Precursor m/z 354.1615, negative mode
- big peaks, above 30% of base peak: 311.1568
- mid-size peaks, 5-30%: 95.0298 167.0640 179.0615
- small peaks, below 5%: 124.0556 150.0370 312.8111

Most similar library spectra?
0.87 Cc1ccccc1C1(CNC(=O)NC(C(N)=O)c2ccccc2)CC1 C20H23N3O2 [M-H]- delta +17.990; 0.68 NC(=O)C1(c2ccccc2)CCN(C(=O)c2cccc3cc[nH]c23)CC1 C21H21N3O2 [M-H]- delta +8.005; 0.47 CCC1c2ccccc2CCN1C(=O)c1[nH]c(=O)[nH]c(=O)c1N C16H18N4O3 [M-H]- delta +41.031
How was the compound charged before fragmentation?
[M-H]-
Formula:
C20H22FN3O2
Which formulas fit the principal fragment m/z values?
311.1568 C19H20FN2O-, 167.0640 C8H8FN2O-, 95.0298 C6H4F-
List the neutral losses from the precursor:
CHNO (isocyanic acid) to 311.1568
Compound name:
2-(4-fluorophenyl)-2-[({[1-(2-methylphenyl)cyclopropyl]methyl}carbamoyl)amino]acetamide
Structure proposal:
Cc1ccccc1C1(CNC(=O)NC(C(N)=O)c2ccc(F)cc2)CC1
Instrument:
Bruker timsTOF Pro 2
Collision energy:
stepped 20/40/60 eV
CCS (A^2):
187.3
